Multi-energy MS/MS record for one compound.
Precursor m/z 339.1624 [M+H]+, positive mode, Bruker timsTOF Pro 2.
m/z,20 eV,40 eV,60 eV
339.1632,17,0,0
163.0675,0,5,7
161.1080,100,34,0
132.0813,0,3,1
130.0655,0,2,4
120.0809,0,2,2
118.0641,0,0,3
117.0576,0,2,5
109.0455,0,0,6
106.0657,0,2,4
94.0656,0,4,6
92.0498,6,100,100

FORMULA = C19H19FN4O
SMILES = Cc1cc(-c2noc(CN(Cc3cccnc3)C3CC3)n2)ccc1F
